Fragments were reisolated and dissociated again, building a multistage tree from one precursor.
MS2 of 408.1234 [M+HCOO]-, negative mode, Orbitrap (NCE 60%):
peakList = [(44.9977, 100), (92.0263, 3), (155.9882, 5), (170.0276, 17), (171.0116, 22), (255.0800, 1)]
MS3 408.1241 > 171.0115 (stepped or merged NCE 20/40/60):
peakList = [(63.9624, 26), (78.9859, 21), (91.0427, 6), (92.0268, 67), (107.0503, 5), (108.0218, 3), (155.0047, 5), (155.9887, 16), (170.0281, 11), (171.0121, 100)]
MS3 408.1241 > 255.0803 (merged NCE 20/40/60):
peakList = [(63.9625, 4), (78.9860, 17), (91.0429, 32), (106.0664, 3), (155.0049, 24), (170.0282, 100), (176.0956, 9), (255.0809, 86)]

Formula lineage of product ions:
C18H22N3O6S- -(C11H15N3O3)-> C7H7O3S-
FORMULA	C17H21N3O4S
SMILES	CC(N)CC(=O)NCc1cccnc1Oc1cccc(S(C)(=O)=O)c1
